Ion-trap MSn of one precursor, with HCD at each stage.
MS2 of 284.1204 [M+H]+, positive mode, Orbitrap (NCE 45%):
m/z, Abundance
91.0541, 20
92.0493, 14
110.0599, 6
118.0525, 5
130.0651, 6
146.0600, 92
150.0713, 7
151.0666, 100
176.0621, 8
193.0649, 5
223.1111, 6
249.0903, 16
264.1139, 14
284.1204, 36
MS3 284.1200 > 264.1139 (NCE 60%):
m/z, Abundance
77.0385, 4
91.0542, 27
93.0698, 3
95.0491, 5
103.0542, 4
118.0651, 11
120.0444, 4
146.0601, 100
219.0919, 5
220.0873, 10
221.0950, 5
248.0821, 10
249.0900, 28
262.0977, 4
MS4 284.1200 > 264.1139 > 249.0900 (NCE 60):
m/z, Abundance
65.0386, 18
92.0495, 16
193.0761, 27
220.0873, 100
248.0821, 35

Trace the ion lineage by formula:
C16H15FN3O+ -(FH)-> C16H14N3O+ -(CH3)-> C15H11N3O+
Question: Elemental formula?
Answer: C16H14FN3O
Question: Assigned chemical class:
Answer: Organoheterocyclic compounds > Diazanaphthalenes > Benzodiazines
Question: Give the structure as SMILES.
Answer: Cc1ccccc1-n1c(CF)nc2ccc(N)cc2c1=O
Question: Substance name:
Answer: afloqualone
